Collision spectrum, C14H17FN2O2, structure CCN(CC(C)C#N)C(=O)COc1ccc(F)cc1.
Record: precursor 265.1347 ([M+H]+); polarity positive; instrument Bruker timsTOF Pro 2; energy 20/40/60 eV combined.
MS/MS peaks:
# mass/charge  norm. int.
68.050  0.062
72.045  0.067
74.015  0.063
75.023  0.142
77.039  0.115
87.068  0.051
95.029  0.785
97.045  0.335
100.076  0.053
111.092  0.057
125.040  1.000
125.108  0.132
180.083  0.175
182.099  0.125
198.093  0.232
265.135  0.200
